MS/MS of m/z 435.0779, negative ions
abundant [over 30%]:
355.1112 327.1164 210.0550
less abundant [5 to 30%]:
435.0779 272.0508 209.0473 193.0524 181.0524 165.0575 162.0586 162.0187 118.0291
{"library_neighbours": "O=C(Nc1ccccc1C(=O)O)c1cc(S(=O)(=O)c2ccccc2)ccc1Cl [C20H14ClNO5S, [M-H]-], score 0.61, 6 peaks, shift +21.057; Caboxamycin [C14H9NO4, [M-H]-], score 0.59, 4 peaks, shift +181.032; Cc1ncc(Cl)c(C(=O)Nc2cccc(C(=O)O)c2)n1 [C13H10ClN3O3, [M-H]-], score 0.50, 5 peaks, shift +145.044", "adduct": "[M-H]-", "formula": "C20H21ClN2O5S", "fragments": "355.1112 C19H19N2O3S-; 210.0550 C13H8NO2-; 162.0187 C8H4NO3-", "smiles": "O=C(Nc1ccccc1C(=O)O)c1cc(S(=O)(=O)N2CCCCCC2)ccc1Cl", "instrument": "Orbitrap ID-X", "collision_energy": "NCE 45"}
